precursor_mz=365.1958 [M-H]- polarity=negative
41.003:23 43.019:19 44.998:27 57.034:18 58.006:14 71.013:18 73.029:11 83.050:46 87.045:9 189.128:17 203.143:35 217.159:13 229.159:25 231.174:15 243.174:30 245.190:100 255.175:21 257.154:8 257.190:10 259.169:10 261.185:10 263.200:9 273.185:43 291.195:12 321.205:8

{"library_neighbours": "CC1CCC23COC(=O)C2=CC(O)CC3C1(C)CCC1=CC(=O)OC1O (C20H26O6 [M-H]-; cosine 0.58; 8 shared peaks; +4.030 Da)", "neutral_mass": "366.2042", "formula": "C20H30O6", "smiles": "CC1CCC2(C)C(CC(O)C(O)C23CO3)C1(C)CCC1=CC(O)OC1=O", "name": "challenge-230", "instrument": "Orbitrap ID-X", "collision_energy": "NCE 45"}
